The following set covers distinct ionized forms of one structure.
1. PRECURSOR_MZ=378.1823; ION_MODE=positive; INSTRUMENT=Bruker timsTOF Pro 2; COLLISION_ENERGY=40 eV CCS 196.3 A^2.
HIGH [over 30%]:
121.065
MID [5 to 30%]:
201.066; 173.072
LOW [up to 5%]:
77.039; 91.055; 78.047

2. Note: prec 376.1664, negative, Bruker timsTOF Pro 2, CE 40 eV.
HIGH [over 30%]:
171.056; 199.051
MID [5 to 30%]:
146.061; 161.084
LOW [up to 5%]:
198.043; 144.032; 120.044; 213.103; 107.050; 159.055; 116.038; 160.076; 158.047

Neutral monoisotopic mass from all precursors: 377.1750 from 378.1823 as [M+H]+; 377.1737 from 376.1664 as [M-H]-.
formula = C22H23N3O3
fragments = from the [M+H]+ precursor, 201.066 C11H9N2O2+; 173.072 C10H9N2O+; 121.065 C8H9O+
smiles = C=CCN(Cc1ccc(OC)cc1)C(=O)CCc1nc2ccccc2c(=O)[nH]1
